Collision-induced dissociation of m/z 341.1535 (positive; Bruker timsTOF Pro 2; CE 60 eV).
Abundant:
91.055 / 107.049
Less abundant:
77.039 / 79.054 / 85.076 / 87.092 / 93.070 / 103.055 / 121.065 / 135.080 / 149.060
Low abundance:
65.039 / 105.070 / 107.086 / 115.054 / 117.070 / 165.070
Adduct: [M+H]+
Neutral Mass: 340.1457
Candidate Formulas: C16H24N2O4S (+1.6 ppm), C13H25FN2O5S (-1.8 ppm), C21H21FO3 (-3.7 ppm), C16H27ClF2OS (+6.8 ppm); 58 CHNOPSFCl formulas within 10 ppm
Formula: C16H24N2O4S
Fragments: 121.065 C8H9O+; 107.049 C7H7O+; 91.055 C7H7+; 85.076 C4H9N2+; 77.039 C6H5+
Smiles: c1ccc(CCC(=O)N2CCN(S(C)(=O)=O)CC2)c(OCC)c1
